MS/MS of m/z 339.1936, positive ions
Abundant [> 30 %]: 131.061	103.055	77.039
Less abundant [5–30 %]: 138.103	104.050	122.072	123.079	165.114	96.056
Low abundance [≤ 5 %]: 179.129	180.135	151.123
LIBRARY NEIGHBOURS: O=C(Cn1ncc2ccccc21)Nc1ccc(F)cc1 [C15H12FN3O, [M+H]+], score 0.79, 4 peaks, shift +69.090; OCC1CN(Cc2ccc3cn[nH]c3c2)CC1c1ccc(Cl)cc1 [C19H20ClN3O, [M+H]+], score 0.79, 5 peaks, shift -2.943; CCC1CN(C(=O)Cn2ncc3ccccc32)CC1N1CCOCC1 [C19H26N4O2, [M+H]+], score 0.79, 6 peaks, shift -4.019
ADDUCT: [M+H]+
CANDIDATE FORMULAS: C16H31ClO5 (+1.0 ppm), C18H22N6O (+2.4 ppm), C17H32ClFOS (+5.0 ppm); 35 CHNOPSFCl formulas within 10 ppm
FORMULA: C18H22N6O
SMILES: CC(C)c1nnc2n1CCN(C(=O)Cn1ncc3ccccc31)C2C
INSTRUMENT: Bruker timsTOF Pro 2
COLLISION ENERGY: 60 eV
CCS: 176.8
